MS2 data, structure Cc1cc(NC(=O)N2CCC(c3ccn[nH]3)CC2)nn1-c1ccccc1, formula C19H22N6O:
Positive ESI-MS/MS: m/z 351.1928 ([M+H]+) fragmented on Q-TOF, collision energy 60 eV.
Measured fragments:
strong (>30%): 117.058 [C8H7N+] 130.066 131.063 [C8H7N2+] 135.092 [C8H11N2+] 150.103 [C8H12N3+] 152.119 [C8H14N3+] 157.077 [C10H9N2+] 200.083 [C11H10N3O+]
Ion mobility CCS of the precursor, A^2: 192.9
